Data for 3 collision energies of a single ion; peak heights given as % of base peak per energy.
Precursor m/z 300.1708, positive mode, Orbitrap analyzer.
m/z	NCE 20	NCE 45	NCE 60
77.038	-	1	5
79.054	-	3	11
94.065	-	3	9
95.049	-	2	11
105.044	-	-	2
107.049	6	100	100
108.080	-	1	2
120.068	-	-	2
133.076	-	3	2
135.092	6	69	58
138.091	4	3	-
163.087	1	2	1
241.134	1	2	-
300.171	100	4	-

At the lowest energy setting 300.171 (C17H22N3O2+) is the base peak; at the highest, 107.049 (C7H7O+) is.
What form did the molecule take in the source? [M+H]+. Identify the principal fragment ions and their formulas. 135.092 C8H11N2+; 107.049 C7H7O+; 95.049 C6H7O+; 79.054 C6H7+. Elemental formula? C17H21N3O2. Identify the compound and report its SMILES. c1ccc(O)cc1CN(C)C(=O)C1CCc2cnn(C)c2C1.
